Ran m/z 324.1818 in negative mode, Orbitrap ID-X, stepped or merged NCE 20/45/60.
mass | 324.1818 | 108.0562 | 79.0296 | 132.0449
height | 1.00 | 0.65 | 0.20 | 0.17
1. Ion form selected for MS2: [M-H]-
2. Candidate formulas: C10H27N7O3S (-1.6 ppm), C18H31NS2 (-2.2 ppm), C12H28ClN5O3 (+3.1 ppm), C18H23N5O (-3.6 ppm), C18H28FNOS (+4.7 ppm); 11 CHNOPSFCl formulas within 5 ppm
3. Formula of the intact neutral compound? C18H23N5O
4. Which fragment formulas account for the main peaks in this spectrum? 132.0449 C8H6NO-, 108.0562 C5H6N3-, 79.0296 C4H3N2-
5. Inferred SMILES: n1ccc(N(C)C2CCN(C(=O)Nc3ccccc3C)CC2)nc1
